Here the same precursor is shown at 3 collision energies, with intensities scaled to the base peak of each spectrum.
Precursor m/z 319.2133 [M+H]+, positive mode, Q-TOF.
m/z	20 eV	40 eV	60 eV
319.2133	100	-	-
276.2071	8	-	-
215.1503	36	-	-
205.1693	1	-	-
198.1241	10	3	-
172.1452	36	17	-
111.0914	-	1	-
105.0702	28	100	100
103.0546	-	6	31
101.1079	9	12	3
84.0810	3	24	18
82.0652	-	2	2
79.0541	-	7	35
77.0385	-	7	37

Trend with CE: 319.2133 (C17H27N4O2+) dominant early, 105.0702 (C8H9+) dominant late.
Give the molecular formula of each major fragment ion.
215.1503 C9H19N4O2+, 172.1452 C8H18N3O+, 105.0702 C8H9+, 103.0546 C8H7+, 101.1079 C5H13N2+, 84.0810 C5H10N+, 79.0541 C6H7+, 77.0385 C6H5+
Determine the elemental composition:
C17H26N4O2
Can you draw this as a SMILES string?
CC(NC(N)=O)C(=O)NC1CCN(C(C)c2ccccc2)CC1
